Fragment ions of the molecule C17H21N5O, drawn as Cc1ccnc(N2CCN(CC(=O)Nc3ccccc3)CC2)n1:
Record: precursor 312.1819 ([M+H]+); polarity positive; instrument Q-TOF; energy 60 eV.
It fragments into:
+++, above 30% of base peak at m/z 93.045 / 136.087 / 162.103.
++, 5-30% at m/z 78.034 / 94.065 / 95.062 / 109.076 / 110.072 / 122.072 / 134.072 / 146.073 / 147.079.
Ion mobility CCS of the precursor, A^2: 182.0
